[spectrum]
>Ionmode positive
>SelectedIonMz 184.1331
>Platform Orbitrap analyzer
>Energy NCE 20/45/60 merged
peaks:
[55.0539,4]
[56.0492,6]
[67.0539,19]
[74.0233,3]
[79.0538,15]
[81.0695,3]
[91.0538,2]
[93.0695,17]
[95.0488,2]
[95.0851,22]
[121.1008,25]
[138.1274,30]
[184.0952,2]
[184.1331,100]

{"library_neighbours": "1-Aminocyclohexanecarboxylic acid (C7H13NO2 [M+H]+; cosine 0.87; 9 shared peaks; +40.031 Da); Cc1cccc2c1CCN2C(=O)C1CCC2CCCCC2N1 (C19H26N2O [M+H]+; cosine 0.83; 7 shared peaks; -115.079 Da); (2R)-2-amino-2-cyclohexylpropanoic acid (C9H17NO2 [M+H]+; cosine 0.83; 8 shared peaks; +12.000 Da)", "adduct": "[M+H]+", "formula": "C10H17NO2", "precursor_ion": "C10H18NO2+", "fragments": "138.1274 C9H16N+; 121.1008 C9H13+; 95.0851 C7H11+", "groups": "carboxylic acid; secondary amine; piperidine", "smiles": "O=C(O)C1CCC2CCCCC2N1"}
